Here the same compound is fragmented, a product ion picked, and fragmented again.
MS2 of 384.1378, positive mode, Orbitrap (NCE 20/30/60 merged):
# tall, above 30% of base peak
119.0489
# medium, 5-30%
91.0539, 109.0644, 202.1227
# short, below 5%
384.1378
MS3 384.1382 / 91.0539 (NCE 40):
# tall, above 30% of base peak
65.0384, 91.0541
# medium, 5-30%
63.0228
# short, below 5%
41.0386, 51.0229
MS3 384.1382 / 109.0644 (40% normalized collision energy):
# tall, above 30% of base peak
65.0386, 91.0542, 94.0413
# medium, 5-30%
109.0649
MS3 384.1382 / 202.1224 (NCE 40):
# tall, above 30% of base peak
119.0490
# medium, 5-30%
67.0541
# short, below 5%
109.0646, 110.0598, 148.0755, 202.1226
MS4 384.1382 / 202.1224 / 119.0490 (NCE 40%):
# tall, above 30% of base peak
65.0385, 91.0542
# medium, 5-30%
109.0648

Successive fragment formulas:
C20H22N3O3S+, minus C13H15N3O3S gives C7H7+
C20H22N3O3S+, minus C7H6N2O2S gives C13H16NO+, minus C5H9N gives C8H7O+
1. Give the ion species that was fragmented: [M+H]+
2. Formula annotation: C20H21N3O3S
3. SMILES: Cc1ccc(C(=O)N2CCC(N=C3NS(=O)(=O)c4ccccc43)CC2)cc1
